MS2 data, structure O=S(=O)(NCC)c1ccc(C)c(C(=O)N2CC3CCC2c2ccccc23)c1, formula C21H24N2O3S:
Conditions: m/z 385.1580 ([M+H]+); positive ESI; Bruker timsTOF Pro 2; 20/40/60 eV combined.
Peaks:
89.0394 48
91.0552 56
106.0661 28
115.0549 36
119.0500 124
127.0551 70
128.0629 374
134.0974 97
135.0450 41
141.0709 24
143.0864 387
183.0122 143
226.0543 999
243.0809 40
385.1585 777
Collision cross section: 192.9
